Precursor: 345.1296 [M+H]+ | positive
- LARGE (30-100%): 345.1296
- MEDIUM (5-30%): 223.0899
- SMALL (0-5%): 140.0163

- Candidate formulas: C17H23Cl2FN2 (+0.3 ppm), C15H24N2O3S2 (-1.5 ppm), C13H18F2N6OS (-2.2 ppm), C23H17FO2 (+3.1 ppm); 38 CHNOPSFCl formulas within 5 ppm
- State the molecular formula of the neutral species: C15H24N2O3S2
- Fragment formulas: 223.0899 C11H15N2OS+
- Output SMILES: Cc1nc(C)c(C(=O)N2CCC(S(=O)(=O)CC(C)C)CC2)s1
- Instrument: Orbitrap ID-X
- CE: 20% (normalized)
